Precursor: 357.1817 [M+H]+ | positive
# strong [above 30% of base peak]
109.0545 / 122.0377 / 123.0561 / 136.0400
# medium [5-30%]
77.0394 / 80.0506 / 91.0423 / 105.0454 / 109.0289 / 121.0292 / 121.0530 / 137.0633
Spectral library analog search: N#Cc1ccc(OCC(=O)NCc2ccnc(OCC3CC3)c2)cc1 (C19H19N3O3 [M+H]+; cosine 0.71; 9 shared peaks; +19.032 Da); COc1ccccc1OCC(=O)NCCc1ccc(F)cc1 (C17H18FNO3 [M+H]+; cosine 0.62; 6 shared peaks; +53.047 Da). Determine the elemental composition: C20H24N2O4. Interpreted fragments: 136.0400 C7H6NO2+; 123.0561 C6H7N2O+; 122.0377 C7H6O2+; 121.0530 C7H7NO+; 121.0292 C7H5O2+; 109.0545 C6H7NO+; 109.0289 C6H5O2+; 105.0454 C6H5N2+. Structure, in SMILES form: COc1ccccc1OCC(=O)NCc1ccnc(OC2CCCC2)c1. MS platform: Bruker timsTOF Pro 2. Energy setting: 60 eV. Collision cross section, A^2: 185.5.
